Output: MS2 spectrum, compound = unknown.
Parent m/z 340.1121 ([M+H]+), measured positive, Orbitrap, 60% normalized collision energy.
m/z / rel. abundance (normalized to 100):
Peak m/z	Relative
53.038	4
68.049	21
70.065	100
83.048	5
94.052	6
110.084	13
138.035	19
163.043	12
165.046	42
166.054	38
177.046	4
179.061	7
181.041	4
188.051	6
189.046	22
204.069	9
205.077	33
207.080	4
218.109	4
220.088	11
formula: C15H18FN3O3S
smiles: c1c(F)ccc2nc(N3CCC(N(C)S(=O)(=O)C4CC4)C3)oc12
